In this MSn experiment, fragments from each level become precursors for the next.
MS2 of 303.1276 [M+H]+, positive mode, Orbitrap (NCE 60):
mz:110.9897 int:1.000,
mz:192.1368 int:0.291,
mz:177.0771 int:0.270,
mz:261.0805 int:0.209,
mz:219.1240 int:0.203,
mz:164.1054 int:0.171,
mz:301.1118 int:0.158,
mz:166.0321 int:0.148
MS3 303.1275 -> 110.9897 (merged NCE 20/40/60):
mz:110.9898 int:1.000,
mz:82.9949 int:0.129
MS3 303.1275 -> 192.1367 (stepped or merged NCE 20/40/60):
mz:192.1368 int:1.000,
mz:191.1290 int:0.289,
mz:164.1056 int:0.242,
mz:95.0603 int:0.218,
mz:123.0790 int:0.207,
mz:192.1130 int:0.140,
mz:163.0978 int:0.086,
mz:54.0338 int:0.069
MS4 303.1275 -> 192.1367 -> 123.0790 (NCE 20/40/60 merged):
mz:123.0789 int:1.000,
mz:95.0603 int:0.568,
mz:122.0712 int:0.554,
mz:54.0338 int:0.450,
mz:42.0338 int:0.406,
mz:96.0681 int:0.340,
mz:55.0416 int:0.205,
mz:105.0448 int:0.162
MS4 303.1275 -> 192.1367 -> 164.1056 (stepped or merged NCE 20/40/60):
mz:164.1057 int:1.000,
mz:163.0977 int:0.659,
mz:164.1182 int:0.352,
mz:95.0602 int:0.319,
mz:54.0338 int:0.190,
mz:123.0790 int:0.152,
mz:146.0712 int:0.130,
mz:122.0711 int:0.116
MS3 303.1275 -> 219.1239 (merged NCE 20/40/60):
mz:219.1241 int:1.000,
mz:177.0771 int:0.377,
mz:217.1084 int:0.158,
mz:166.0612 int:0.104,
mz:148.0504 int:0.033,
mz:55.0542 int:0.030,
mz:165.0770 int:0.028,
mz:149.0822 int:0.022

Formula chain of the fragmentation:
C15H19N4OS+ -(C10H16N4)-> C5H3OS+
C15H19N4OS+ -(C5H3OS)-> C10H16N4+ -(C4H7N)-> C6H9N3+
C15H19N4OS+ -(C5H3OS)-> C10H16N4+ -(C2H4)-> C8H12N4+
C15H19N4OS+ -(C4H4S)-> C11H15N4O+
Question: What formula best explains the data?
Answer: C15H18N4OS
Question: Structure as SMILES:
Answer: Cc1nc(N2CCCC2)nc(C)c1NC(=O)c1cccs1
